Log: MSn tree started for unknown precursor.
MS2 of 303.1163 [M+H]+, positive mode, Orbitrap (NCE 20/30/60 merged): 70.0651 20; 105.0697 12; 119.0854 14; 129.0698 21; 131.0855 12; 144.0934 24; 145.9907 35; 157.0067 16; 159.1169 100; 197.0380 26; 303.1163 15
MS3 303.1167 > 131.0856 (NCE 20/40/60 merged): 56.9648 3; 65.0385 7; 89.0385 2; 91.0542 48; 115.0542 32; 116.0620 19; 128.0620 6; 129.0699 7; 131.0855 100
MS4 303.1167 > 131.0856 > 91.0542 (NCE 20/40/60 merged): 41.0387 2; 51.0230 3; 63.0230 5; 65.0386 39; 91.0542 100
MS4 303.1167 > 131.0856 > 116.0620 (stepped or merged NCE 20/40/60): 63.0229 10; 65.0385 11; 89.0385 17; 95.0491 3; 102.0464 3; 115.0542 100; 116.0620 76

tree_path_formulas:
C16H19N2O2S+ -(C6H8N2O2S)-> C10H11+ -(C3H4)-> C7H7+
C16H19N2O2S+ -(C6H8N2O2S)-> C10H11+ -(CH3)-> C9H8+
FORMULA: C16H18N2O2S
SMILES: Cc1cccc(C2CCCN2C(=O)c2csc(=O)[nH]2)c1C
